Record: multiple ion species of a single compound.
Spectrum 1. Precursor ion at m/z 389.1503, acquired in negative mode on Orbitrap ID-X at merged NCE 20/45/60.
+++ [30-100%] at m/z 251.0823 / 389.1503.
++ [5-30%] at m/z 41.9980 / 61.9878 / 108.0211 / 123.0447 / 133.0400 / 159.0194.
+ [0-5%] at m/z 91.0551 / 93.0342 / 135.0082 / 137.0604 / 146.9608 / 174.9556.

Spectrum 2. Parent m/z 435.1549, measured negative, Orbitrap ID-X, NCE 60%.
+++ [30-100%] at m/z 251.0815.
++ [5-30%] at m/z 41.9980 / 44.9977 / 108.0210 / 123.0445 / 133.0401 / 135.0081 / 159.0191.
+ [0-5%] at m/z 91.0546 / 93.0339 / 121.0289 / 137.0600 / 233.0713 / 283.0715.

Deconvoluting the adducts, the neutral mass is 390.1576 from 389.1503 as [M-H]-, 390.1567 from 435.1549 as [M+HCOO]-.
1. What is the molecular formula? C23H22N2O4
2. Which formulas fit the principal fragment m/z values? from the [M-H]- precursor, 251.0823 C15H11N2O2-, 159.0194 C8H3N2O2-, 133.0400 C7H5N2O-, 123.0447 C7H7O2-, 41.9980 CNO-
3. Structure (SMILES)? COc1cccc(OC)c1C(=O)Nc1cccc(NC(=O)c2ccccc2C)c1
4. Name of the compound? 2,6-dimethoxy-N-{3-[(2-methylbenzoyl)amino]phenyl}benzamide
